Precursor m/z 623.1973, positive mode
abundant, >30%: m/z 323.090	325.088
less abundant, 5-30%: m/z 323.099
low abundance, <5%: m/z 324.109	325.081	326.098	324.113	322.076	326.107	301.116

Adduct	[2M+Na]+
Formula	C17H17ClN2O
Instrument	Bruker timsTOF Pro 2
Collision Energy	20 eV
